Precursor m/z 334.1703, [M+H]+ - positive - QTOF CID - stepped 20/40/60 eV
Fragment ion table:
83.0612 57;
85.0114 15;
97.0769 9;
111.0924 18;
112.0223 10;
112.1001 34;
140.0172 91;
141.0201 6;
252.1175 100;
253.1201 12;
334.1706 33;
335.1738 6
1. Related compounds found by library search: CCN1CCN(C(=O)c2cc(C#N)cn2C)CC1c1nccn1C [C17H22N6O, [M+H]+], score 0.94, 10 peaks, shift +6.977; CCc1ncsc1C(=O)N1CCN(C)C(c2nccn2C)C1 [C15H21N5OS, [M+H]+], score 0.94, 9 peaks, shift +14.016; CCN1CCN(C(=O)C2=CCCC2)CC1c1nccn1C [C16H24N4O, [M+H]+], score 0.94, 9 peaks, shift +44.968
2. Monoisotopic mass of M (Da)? 333.1623
3. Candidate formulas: C16H23N5OS (+2.1 ppm), C11H18F3N9 (-2.1 ppm), C15H25ClFN3O2 (+3.3 ppm), C15H27NO5S (+6.1 ppm), C18H24ClN3O (+6.7 ppm); 33 CHNOPSFCl formulas within 10 ppm
4. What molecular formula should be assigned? C16H23N5OS
5. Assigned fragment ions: 252.1175 C12H18N3OS+; 140.0172 C6H6NOS+; 83.0612 C4H7N2+
6. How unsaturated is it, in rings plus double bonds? 8
7. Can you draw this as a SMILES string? CCc1ncsc1C(=O)N1CCN(CC)C(c2nccn2C)C1
